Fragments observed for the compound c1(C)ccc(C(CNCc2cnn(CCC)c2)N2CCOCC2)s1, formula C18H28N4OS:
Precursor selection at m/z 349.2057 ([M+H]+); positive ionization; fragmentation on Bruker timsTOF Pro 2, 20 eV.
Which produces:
MAJOR [> 30 %]: 111.0267 [C6H7S+] 123.0920 [C7H11N2+] 262.1374 [C14H20N3S+] | MODERATE [5–30 %]: 152.0546 [C8H10NS+] 152.1175 [C8H14N3+] | MINOR [≤ 5 %]: 81.0463 [C4H5N2+] 166.0241 233.1135 [C13H17N2S+] 233.1165 264.0528 264.1354
